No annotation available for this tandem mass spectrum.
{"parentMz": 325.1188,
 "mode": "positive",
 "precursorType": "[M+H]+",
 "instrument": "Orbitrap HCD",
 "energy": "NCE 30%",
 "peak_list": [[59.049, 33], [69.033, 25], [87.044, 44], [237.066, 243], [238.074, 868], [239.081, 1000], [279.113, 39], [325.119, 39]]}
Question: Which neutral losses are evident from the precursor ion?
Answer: CH2O2 (formic acid (or H2O + CO)) to 279.113; C4H8O2 (C4H8O2) to 237.066
Question: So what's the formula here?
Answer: C18H16N2O4
Question: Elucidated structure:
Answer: C(#N)c1cncc(-c2cc3c(cc2OC(C)(C)C(=O)O)OCC3)c1
